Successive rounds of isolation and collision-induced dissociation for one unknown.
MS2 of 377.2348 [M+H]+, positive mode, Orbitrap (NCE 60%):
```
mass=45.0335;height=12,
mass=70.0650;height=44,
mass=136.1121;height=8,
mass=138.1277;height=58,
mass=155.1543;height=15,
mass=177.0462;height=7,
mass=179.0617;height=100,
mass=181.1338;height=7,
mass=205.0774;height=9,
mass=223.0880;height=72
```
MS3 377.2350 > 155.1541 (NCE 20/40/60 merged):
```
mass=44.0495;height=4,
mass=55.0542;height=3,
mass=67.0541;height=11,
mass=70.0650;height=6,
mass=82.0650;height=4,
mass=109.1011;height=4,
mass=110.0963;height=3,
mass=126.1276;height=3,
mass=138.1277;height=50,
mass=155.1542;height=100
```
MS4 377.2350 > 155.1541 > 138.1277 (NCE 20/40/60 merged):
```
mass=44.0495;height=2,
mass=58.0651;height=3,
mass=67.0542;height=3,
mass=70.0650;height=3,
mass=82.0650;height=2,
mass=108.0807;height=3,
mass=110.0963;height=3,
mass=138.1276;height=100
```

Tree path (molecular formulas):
C20H30FN4O2+ -(C11H11FN2O2)-> C9H19N2+ -(H3N)-> C9H16N+
Question: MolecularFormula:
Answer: C20H29FN4O2
Question: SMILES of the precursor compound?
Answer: O=C(Nc1cc(F)cc(N2CCOCC2)c1)N1CCC(C2CCCN2)CC1
